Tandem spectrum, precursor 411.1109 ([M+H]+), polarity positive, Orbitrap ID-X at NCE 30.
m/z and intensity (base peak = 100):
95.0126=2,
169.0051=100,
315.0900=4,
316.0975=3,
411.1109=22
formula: C22H19ClN2O4
groups: amide, methoxy, benzene ring, furan, aryl chloride
smiles: COc1ccc(Cl)cc1C(=O)Nc1ccc2c(c1)CCCN2C(=O)c1ccco1
